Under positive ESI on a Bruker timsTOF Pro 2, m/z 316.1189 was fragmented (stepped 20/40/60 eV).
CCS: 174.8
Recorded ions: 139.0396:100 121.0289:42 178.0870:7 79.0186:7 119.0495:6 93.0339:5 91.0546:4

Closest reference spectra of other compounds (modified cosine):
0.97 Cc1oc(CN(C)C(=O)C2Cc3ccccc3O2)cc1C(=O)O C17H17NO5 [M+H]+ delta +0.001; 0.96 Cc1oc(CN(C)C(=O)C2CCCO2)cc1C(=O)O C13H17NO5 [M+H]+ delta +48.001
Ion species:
[M+H]+
Identify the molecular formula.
C17H17NO5
Write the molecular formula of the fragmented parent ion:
C17H18NO5+
Peak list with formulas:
178.0870 C10H12NO2+; 139.0396 C7H7O3+; 121.0289 C7H5O2+
Key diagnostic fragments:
91.0546 = benzyl/tropylium
Substructure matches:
carboxylic acid; amide; benzene ring; furan
Which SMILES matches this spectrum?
Cc1oc(CN(C)C(=O)C2COc3ccccc32)cc1C(=O)O
